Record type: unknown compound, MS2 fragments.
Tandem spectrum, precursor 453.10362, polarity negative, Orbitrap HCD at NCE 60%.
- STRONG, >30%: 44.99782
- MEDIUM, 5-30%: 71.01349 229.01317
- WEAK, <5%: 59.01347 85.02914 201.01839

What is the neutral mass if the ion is [M+HCOO]-? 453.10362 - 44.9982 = 408.1054 Da.
Mass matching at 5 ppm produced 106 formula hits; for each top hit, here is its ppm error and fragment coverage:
C13H13FN10O5 -0.1 ppm, 100%
C15H24F4O4S2 +0.5 ppm, 100%
C19H20O10 -0.6 ppm, 100%
C15H16F4N4O5 -0.7 ppm, 100%
Tied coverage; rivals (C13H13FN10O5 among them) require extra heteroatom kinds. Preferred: C19H20O10, -0.6 ppm, RDBE 10.
The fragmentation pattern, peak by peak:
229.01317 C12H5O5-, loss of C8H16O7
201.01839 C11H5O4-, loss of C9H16O8
85.02914 C4H5O2-, loss of C16H16O10
71.01349 C3H3O2-, loss of C17H18O10
44.99782 CHO2-, loss of C19H20O10
The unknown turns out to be Khelloside; its formula is C19H20O10 and its SMILES is O(Cc1cc(=O)c2c(OC)c3ccoc3cc2o1)C1OC(CO)C(O)C(O)C1O.
Classification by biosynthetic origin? Polyketides > Chromanes > Chromones
Natural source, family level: Apiaceae
